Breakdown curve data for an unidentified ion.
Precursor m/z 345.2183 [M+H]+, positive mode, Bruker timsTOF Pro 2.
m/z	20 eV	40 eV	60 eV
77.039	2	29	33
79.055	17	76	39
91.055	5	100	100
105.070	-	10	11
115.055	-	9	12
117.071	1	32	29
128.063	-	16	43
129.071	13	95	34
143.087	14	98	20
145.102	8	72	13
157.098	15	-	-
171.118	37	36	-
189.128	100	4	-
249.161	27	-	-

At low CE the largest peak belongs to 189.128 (C13H17O+); by high CE, 91.055 (C7H7+) is largest.
{"fragments": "249.161 C14H21N2O2+, 189.128 C13H17O+, 171.118 C13H15+, 157.098 C7H13N2O2+, 145.102 C11H13+, 143.087 C11H11+, 129.071 C10H9+, 128.063 C10H8+", "formula": "C20H28N2O3", "smiles": "O=C(NC1C=CC(CO)C1)NC(CC1CCOCC1)c1ccccc1"}
